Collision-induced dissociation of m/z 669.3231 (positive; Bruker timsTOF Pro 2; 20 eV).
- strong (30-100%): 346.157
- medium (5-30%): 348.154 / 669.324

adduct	[2M+Na]+
formula	C16H25N3O2S
